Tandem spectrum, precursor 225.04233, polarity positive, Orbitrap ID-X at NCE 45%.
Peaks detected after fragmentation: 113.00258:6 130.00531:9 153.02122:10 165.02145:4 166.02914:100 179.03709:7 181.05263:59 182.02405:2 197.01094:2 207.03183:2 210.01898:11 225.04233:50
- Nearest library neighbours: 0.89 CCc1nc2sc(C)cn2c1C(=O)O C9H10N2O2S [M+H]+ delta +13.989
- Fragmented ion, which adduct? [M+H]+
- Formulas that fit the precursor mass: C10H9ClN2O2 (-0.9 ppm), C7H12O6S (-1.8 ppm), C5H6F2N4O4 (-2.9 ppm), C6H7F3N4S (+3.1 ppm), C8H13FO2S2 (+4.3 ppm); 8 CHNOPSFCl formulas within 5 ppm
- Based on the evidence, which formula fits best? C10H9ClN2O2
- Total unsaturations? 7
- Inferred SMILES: CCc1nc2ccc(Cl)cn2c1C(=O)O
- Compound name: 6-chloro-2-ethylimidazo[1,2-a]pyridine-3-carboxylic acid
